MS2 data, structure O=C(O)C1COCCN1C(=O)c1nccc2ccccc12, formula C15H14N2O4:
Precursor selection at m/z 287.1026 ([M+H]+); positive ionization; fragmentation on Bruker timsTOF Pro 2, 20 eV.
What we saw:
86.062 40 <C4H8NO+>
128.050 465 <C9H6N+>
146.061 28
156.045 280 <C10H6NO+>
174.056 210
241.098 522 <C14H13N2O2+>
287.104 1000 <C15H15N2O4+>
